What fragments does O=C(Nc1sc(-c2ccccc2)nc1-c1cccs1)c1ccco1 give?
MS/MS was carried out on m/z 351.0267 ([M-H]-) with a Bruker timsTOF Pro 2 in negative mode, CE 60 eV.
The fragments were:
126.9852   4
134.0070   11
138.9683   46
151.9632   14
152.9712   13
177.9662   3 C7H2N2S2-
178.9744   4 C7H3N2S2-
191.0613   22
192.0693   3
199.0333   6
211.0342   29
222.0257   18 C13H6N2S-
223.0340   100 C13H7N2S-
249.0486   4
255.0063   40 C13H7N2S2-
256.0131   53 C13H8N2S2-
